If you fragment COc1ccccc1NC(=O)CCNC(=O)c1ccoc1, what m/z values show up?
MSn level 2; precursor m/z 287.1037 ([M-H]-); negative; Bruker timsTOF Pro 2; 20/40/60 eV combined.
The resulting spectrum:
**INTERMEDIATE** 122.0617	134.0256	144.0455	161.0483
**DOMINANT** 107.0377	110.0246	176.0717	287.1040
